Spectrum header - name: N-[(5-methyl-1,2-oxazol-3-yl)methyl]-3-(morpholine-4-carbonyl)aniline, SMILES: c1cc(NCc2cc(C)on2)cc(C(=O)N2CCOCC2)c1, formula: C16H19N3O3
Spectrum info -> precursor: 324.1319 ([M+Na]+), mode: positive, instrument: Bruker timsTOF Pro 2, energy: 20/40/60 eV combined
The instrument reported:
strong (>30%): 210.076 [C11H11N2NaO+] 241.095 [C12H14N2NaO2+] 324.133 [C16H19N3NaO3+]
medium (5-30%): 106.065 [C7H8N+] 132.045 [C8H6NO+] 219.114 282.119 [C14H17N3NaO2+]
weak (<5%): 104.051 [C7H6N+] 106.029 282.128
